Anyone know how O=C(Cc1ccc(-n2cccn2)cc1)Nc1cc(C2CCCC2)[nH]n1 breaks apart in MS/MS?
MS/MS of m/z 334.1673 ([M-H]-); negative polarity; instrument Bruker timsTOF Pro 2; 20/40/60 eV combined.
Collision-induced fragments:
Mz=147.0439; ab=0.03; annotation=C7H5N3O-
Mz=150.1041; ab=0.06; annotation=C8H12N3-
Mz=157.0778; ab=0.17; annotation=C10H9N2-
Mz=176.0836; ab=1.00; annotation=C9H10N3O-
Mz=183.0570; ab=0.07; annotation=C11H7N2O-
Mz=334.1679; ab=0.56; annotation=C19H20N5O-
